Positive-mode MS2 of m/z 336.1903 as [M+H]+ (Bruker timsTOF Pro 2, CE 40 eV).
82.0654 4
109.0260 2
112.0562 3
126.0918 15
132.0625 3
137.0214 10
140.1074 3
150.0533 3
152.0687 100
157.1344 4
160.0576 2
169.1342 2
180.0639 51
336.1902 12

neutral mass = 335.1821
formula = C15H24F3N3O2
groups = amide, tertiary amine, piperidine, pyrrolidine, trifluoromethyl
smiles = C1CN(C(=O)C2CN(C)CC2C(F)(F)F)CCC1CC(=O)NC
name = N-methyl-2-{1-[(3S,4S)-1-methyl-4-(trifluoromethyl)pyrrolidine-3-carbonyl]piperidin-4-yl}acetamide
